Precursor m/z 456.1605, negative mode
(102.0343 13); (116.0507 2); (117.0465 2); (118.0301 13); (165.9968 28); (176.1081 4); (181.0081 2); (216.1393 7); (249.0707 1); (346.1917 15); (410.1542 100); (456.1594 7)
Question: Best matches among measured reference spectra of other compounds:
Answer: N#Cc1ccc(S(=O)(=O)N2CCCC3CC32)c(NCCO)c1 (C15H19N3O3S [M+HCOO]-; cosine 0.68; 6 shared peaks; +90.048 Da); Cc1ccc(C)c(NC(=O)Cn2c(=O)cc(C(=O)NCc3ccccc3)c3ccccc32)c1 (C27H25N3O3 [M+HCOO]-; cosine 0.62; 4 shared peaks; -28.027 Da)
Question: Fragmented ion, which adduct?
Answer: [M+HCOO]-
Question: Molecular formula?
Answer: C22H25N3O3S
Question: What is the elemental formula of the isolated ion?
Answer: C23H26N3O5S-
Question: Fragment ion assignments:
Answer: 410.1542 C22H24N3O3S-, 216.1393 C14H18NO-, 176.1081 C11H14NO-, 165.9968 C7H4NO2S-, 102.0343 C7H4N-
Question: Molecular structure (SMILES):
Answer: N#Cc1ccc(S(=O)(=O)N2CCC(C(=O)NCCCc3ccccc3)CC2)cc1
Question: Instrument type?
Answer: Bruker timsTOF Pro 2
Question: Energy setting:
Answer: 20/40/60 eV combined
Question: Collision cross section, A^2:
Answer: 206.8
